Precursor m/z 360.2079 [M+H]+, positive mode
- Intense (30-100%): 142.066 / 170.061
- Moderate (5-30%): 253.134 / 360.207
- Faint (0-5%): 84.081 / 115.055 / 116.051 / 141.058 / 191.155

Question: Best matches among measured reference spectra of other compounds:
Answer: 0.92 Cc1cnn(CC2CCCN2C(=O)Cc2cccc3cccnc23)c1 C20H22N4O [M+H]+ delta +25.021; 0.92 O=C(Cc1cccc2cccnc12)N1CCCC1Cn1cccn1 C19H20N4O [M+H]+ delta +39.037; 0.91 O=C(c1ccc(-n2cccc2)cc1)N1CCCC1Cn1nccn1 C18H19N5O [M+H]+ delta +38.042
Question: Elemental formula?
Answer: C23H25N3O
Question: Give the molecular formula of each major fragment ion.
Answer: 253.134 C16H17N2O+, 191.155 C12H19N2+, 170.061 C11H8NO+, 142.066 C10H8N+, 84.081 C5H10N+
Question: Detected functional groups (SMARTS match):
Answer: amide, aniline nitrogen, benzene ring, pyridine, pyrrolidine
Question: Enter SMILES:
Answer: c1ccc(CC(=O)N2CCCC2CN(C)c2ccccc2)c2ncccc12
Question: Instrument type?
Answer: Bruker timsTOF Pro 2
Question: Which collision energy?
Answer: stepped 20/40/60 eV
Question: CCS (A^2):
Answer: 184.6
